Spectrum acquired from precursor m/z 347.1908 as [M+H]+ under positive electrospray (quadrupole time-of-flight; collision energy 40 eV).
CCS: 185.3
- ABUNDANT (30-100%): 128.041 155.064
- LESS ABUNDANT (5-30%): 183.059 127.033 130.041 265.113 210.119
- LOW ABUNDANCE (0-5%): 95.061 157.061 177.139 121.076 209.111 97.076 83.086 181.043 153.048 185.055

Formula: C18H26N4OS
Smiles: Cc1nc(SC(C)c2nc(C3CC3)no2)n(C2CCCCC2)c1C
Name: 5-{1-[(1-cyclohexyl-4,5-dimethyl-1H-imidazol-2-yl)sulfanyl]ethyl}-3-cyclopropyl-1,2,4-oxadiazole
